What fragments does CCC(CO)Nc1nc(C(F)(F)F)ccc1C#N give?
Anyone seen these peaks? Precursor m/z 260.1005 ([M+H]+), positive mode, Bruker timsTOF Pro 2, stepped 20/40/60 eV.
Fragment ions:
Mz 260.101 Int 0.20 "C11H13F3N3O+";
Mz 242.091 Int 0.45 "C11H11F3N3+";
Mz 200.044 Int 0.58 "C8H5F3N3+";
Mz 188.044 Int 1.00 "C7H5F3N3+";
Mz 180.038 Int 0.19;
Mz 168.038 Int 0.75;
Mz 153.026 Int 0.09;
Mz 141.026 Int 0.13 "C6H3F2N2+";
Mz 126.016 Int 0.07;
Mz 118.041 Int 0.32;
Mz 103.030 Int 0.04;
Mz 91.030 Int 0.13
CCS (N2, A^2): 150.7
